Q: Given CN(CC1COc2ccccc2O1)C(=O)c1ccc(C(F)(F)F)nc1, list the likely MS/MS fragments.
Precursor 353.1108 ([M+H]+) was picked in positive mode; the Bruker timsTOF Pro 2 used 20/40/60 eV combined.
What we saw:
(353.112 100.0) = C17H16F3N2O3+;
(229.059 6.7) = C10H8F3N2O+;
(176.032 8.1) = C7H5F3NO+;
(174.017 98.8) = C7H3F3NO+;
(146.022 66.3) = C6H3F3N+;
(126.016 7.4)
